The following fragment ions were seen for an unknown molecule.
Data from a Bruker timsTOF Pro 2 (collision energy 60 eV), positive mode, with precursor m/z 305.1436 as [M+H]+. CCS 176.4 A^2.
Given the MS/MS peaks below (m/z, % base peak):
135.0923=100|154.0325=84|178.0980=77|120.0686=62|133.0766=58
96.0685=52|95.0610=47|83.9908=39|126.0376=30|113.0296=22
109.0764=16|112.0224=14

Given [M+H]+, one obtains M = 305.1436 - 1.0073 = 304.1363 Da.
The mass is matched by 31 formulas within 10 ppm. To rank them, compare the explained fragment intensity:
C15H20N4OS +1.8 ppm, 98%
C12H21FN4O2S -2.0 ppm, 98%
C13H25N2O2PS -3.7 ppm, 87%
Candidate C15H20N4OS preferred (+1.8 ppm, RDBE 8); candidates such as C12H21FN4O2S achieve the same coverage only with more heteroatom kinds.
The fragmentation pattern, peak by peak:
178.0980 C9H12N3O+, loss of C6H9NS
154.0325 C7H8NOS+, loss of C8H13N3
135.0923 C8H11N2+, loss of C7H10N2OS
133.0766 C8H9N2+, loss of C7H12N2OS
120.0686 C7H8N2+, loss of C8H13N2OS
96.0685 C5H8N2+, loss of C10H13N2OS
95.0610 C5H7N2+, loss of C10H14N2OS
Annotated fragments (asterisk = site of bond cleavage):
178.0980 *C(=O)NC1CCc2nc(C)cn2C1
154.0325 *C(=O)c1csc(C(C)C)n1
135.0923 *C1CCc2nc(C)cn2C1
133.0766 *C1CCc2nc(C)cn2C1
The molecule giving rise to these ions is C1Cc2nc(C)cn2CC1NC(=O)c1csc(C(C)C)n1 (C15H20N4OS).
